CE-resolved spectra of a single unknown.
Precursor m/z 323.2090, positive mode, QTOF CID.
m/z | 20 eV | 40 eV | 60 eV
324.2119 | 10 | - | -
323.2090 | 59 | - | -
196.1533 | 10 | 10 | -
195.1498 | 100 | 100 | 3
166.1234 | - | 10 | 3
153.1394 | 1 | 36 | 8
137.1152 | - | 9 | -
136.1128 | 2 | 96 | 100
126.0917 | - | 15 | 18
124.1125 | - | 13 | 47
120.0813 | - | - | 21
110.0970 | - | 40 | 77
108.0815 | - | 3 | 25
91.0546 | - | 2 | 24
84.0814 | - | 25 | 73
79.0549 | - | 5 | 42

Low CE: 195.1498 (C11H19N2O+) most intense. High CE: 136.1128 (C9H14N+) most intense.
{"adduct": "[M+H]+", "fragments": "195.1498 C11H19N2O+, 153.1394 C9H17N2+, 136.1128 C9H14N+, 126.0917 C7H12NO+, 124.1125 C8H14N+, 120.0813 C8H10N+, 110.0970 C7H12N+, 108.0815 C7H10N+", "formula": "C16H26N4O3", "smiles": "COCCc1noc(CN2CCCC2C2CCCN2C(C)=O)n1"}
